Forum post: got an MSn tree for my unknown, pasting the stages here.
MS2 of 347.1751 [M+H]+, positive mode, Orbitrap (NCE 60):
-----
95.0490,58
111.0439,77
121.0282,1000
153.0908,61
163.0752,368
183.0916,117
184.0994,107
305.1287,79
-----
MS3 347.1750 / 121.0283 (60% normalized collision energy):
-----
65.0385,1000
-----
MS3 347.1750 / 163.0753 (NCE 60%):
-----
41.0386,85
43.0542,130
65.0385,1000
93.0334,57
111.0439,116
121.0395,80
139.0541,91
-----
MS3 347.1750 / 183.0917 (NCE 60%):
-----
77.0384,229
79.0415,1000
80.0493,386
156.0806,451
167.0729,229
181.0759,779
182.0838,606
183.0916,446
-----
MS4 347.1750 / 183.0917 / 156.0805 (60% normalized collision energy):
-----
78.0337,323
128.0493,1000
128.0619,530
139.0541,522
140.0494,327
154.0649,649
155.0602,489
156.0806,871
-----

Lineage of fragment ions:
C22H23N2O2+, minus C15H18N2 gives C7H5O2+
C22H23N2O2+, minus C12H12N2 gives C10H11O2+
C22H23N2O2+, minus C10H12O2 gives C12H11N2+, minus CHN gives C11H10N+
{"formula": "C22H22N2O2", "smiles": "CCCOc1cccc(C(=O)Nc2ccc(Cc3ccncc3)cc2)c1", "name": "3-propoxy-N-[4-(pyridin-4-ylmethyl)phenyl]benzamide"}
